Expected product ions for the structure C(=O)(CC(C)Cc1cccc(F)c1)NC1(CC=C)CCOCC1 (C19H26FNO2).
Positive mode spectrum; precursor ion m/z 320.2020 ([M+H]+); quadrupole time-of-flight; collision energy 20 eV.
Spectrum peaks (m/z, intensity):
- tall: 179.087 [C11H12FO+],196.114 [C11H15FNO+]
- medium: 81.071 [C6H9+],125.096 [C8H13O+],320.203 [C19H27FNO2+]
- short: 79.055,107.086 [C8H11+],109.045 [C7H6F+],142.123 [C8H16NO+],151.092 [C10H12F+],161.077 [C11H10F+]
CCS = 169.5
